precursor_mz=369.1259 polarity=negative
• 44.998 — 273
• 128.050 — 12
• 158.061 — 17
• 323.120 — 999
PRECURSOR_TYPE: [M+HCOO]-. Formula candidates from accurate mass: C20H21O2P (-0.7 ppm), C19H17FN2O2 (+0.9 ppm), C10H20N4O8 (-1.3 ppm), C12H25N2O4PS (+1.3 ppm); 27 CHNOPSFCl formulas within 5 ppm. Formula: C19H17FN2O2. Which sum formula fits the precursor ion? C20H18FN2O4-. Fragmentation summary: 323.120 C19H16FN2O2-. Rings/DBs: 12. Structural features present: amide, methoxy, benzene ring, pyridine, aryl fluoride. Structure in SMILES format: COc1ccc2nccc(C(=O)NCCc3ccc(F)cc3)c2c1. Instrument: Orbitrap ID-X. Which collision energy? 20% (normalized).
